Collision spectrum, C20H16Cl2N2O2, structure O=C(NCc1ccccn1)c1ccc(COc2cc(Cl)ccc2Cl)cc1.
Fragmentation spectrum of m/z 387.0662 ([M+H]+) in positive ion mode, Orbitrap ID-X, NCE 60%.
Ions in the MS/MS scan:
large | 118.041 / 226.110 [C14H14N2O+]
medium | 90.046 [C7H6+] / 91.054 [C7H7+] / 106.065 [C7H8N+] / 107.060 [C6H7N2+] / 108.068 [C6H8N2+] / 119.049 [C8H7O+] / 134.060 [C8H8NO+] / 198.115 [C13H14N2+] / 208.100 [C14H12N2+]
small | 92.049 [C6H6N+]
